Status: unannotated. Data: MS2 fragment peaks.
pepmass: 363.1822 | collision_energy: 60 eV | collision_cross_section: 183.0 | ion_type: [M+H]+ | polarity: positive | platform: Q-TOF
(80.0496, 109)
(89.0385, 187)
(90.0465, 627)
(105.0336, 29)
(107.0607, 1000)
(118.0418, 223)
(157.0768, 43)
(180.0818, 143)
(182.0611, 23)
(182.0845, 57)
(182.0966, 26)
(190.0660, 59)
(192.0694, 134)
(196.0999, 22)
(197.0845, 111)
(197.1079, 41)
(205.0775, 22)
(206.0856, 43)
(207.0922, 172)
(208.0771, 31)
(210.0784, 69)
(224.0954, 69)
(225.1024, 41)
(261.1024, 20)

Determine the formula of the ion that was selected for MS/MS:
C21H23N4O2+
Looking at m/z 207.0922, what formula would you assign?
C14H11N2+
Neutral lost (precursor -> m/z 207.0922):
C7H12N2O2
Which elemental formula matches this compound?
C21H22N4O2
Unsaturation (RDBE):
13
Which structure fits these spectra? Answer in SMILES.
CC(C)C(=O)Nc1ccc(NC(=O)c2ccc(Cn3cccn3)cc2)cc1
